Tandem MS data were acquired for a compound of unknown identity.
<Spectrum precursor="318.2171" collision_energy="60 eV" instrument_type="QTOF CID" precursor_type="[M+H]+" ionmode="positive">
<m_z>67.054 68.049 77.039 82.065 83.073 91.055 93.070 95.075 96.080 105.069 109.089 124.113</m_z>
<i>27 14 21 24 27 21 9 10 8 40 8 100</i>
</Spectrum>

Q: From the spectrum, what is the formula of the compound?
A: C18H27N3O2
Q: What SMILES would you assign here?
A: N(Cc1ccc(CCO)cc1)C(=O)NC1CC2CCC(C1)N2C
Q: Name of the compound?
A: 1-{[4-(2-hydroxyethyl)phenyl]methyl}-3-{8-methyl-8-azabicyclo[3.2.1]octan-3-yl}urea
